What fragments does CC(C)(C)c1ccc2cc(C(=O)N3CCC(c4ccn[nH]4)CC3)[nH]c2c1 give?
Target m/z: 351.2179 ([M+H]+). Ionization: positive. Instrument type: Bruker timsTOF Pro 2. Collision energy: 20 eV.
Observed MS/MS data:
135.092 5 C8H11N2+
152.119 50 C8H14N3+
178.098 100 C9H12N3O+
200.108 47 C13H14NO+
351.219 55 C21H27N4O+
